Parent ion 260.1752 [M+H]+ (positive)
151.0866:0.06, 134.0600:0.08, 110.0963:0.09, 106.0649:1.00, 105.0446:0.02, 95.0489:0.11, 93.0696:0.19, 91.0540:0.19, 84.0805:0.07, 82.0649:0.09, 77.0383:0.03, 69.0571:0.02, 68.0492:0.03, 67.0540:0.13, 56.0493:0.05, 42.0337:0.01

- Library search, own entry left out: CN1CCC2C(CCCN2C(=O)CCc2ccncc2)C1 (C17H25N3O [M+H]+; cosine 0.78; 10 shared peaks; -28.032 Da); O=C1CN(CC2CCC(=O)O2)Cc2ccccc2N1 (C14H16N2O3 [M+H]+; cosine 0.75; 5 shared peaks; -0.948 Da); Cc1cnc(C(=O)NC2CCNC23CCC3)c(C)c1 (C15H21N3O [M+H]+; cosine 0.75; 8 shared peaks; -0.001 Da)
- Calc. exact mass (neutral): 259.1685
- Candidate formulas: C15H21N3O (-2.1 ppm), C10H21F4N3 (+2.9 ppm), C8H18FN9 (+3.9 ppm)
- Neutral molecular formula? C15H21N3O
- Which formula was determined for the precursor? C15H22N3O+
- Give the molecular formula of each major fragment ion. 106.0649 C7H8N+; 93.0696 C7H9+; 91.0540 C7H7+
- Which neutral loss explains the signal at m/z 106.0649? C8H14N2O
- Any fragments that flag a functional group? 84.0805 = tetrahydropyridinium (piperidine type)
- Translate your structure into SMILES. O=C(CCc1ccncc1)NC1CC2CCC(C1)N2
- MS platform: Orbitrap ID-X
- CE: NCE 60
